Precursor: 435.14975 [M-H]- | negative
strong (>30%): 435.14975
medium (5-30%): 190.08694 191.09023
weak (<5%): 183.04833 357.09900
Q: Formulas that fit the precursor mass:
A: C17H23F3N4O6 (+0.1 ppm), C23H24N4O3S (+0.3 ppm), C18H27F2N2O6P (-1.0 ppm), C14H33ClN4O5S2 (-2.4 ppm); 103 CHNOPSFCl formulas within 5 ppm
Q: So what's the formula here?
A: C23H24N4O3S
Q: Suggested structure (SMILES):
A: COc1ccc2nc(-c3ccc(C)c(NS(=O)(=O)c4cc(C)c(C)cc4C)c3)cn2n1
Q: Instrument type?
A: Orbitrap ID-X
Q: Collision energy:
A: NCE 20%
